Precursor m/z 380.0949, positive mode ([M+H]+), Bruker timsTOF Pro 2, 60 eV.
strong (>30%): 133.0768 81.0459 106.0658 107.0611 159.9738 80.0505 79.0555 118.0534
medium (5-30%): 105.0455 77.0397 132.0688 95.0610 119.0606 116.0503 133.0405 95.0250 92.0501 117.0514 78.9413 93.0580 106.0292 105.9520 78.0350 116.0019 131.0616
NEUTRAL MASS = 379.0870
FORMULA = C16H18ClN5O2S
SMILES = CC(C)n1nccc1C1OCCCC1c1nc(-c2ncsc2Cl)no1
